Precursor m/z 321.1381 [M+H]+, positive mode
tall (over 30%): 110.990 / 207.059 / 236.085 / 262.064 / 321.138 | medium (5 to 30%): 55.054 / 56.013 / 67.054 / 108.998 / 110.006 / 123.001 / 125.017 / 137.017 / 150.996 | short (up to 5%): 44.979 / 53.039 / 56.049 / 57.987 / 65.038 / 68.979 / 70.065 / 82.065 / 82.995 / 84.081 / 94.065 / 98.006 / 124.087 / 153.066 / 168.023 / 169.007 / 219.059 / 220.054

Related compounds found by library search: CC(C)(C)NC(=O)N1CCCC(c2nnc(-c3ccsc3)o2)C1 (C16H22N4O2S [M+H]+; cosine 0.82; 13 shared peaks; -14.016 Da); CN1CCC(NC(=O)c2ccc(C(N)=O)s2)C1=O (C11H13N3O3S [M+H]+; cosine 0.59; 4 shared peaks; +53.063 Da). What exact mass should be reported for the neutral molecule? 320.1307. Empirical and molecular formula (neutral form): C15H20N4O2S. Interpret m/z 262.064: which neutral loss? C3H9N. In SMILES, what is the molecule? CC(C)NC(=O)N1CCCC(c2nnc(-c3cccs3)o2)C1. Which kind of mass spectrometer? Orbitrap ID-X, MSn scans merged into one pseudo-MS2. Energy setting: NCE 20/30/40/60 merged.
